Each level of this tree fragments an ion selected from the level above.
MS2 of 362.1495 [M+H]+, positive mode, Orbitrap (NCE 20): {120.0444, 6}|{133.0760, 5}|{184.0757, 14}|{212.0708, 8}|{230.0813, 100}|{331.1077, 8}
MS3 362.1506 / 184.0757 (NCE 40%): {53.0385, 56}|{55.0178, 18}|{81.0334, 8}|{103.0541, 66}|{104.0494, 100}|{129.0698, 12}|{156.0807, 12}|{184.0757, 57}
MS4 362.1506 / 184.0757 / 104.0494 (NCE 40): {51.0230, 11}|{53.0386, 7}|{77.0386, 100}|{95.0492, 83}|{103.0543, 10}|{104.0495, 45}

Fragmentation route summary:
C21H20N3O3+, minus C9H10N2O2 gives C12H10NO+, minus C5H4O gives C7H6N+
1. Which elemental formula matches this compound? C21H19N3O3
2. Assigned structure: O=C(NC)c1cccc(NC(=O)c2nc(-c3ccccc3)oc2C2CC2)c1
